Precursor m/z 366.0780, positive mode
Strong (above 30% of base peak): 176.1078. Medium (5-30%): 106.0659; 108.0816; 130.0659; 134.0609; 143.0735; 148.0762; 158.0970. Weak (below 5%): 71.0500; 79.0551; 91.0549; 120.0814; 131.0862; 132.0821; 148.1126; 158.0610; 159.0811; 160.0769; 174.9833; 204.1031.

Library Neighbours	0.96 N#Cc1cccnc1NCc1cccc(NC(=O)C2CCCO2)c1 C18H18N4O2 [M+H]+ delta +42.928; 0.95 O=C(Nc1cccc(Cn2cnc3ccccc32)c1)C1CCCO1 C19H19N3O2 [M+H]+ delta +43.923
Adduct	[M+H]+
Candidate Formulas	C17H13F2NO6 (-1.0 ppm), C17H17Cl2N3O2 (+2.6 ppm), C12H17ClFN5O3S (-4.8 ppm); 130 CHNOPSFCl formulas within 10 ppm
Formula	C17H17Cl2N3O2
Fragments	176.1078 C11H14NO+; 148.0762 C9H10NO+; 134.0609 C8H8NO+; 108.0816 C7H10N+; 106.0659 C7H8N+
Diagnostic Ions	91.0549 = benzyl/tropylium
Rdbe	10
Groups	amide, benzene ring, pyridine, aryl chloride
Smiles	O=C(Nc1cccc(CNc2ncc(Cl)cc2Cl)c1)C1CCCO1
Instrument	Bruker timsTOF Pro 2
Collision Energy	40 eV
Ccs	183.2
